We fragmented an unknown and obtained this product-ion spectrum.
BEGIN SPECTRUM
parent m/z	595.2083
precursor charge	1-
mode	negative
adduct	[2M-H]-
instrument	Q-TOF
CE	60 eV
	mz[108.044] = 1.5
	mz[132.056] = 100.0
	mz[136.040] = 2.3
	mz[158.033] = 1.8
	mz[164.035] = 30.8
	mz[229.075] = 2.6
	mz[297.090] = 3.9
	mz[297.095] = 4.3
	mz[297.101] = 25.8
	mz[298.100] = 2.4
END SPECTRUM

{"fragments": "297.101 C15H13N4O3-; 164.035 C8H6NO3-; 132.056 C7H6N3-", "formula": "C15H14N4O3", "rdbe": "11", "smiles": "CC(NC(=O)c1ccoc1)C(=O)Nc1nc2ccccc2[nH]1"}
